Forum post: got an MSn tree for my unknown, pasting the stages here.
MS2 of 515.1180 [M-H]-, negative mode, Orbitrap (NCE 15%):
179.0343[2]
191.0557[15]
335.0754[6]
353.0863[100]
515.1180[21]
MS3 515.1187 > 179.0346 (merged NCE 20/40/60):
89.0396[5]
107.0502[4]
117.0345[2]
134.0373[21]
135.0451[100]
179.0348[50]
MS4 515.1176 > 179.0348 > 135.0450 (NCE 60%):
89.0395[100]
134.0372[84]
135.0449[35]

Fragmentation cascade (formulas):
C25H23O12- -(C16H16O8)-> C9H7O4- -(CO2)-> C8H7O2-
formula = C25H24O12
np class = Shikimates and Phenylpropanoids > Phenylpropanoids (C6-C3)
name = Cynarin
smiles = O=C(C=Cc1ccc(O)c(O)c1)OC1CC(OC(=O)C=Cc2ccc(O)c(O)c2)(C(=O)O)CC(O)C1O
